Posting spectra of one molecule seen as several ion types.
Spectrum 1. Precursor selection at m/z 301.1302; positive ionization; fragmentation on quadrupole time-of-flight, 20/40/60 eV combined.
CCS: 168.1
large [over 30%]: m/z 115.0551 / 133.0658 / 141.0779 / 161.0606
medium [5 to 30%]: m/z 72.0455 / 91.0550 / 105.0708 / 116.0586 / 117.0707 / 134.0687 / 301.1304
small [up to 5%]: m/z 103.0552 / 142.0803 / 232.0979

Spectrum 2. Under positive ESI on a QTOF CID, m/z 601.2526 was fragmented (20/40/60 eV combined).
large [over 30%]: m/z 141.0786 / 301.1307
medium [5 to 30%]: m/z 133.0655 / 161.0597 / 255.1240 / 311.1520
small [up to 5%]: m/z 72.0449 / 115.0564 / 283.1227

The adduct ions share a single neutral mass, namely 300.1229 from 301.1302 as [M+H]+, 300.1227 from 601.2526 as [2M+H]+.
Formula: C15H16N4O3
Fragments: from the [2M+H]+ precursor, 301.1307 C15H17N4O3+, 255.1240 C14H15N4O+, 161.0597 C10H9O2+, 141.0786 C5H9N4O+, 133.0655 C9H9O+
Smiles: O=C(CCn1ccnn1)NC1CC(C(=O)O)c2ccccc21
